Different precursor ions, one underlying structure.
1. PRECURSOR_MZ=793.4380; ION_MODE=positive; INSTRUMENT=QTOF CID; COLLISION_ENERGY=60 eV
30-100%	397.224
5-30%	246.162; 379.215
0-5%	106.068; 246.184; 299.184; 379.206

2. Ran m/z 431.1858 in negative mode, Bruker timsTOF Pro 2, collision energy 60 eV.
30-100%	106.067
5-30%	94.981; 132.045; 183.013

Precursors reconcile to 396.2154 from 793.4380 as [2M+H]+; 396.2164 from 431.1858 as [M+Cl]-.
formula	C22H28N4O3
fragments	from the [M+Cl]- precursor, 132.045 C8H6NO-, 106.067 C7H8N-
smiles	Cc1ccncc1CC(=O)NCC1(O)CCN(C(=O)Cc2cnccc2C)CC1
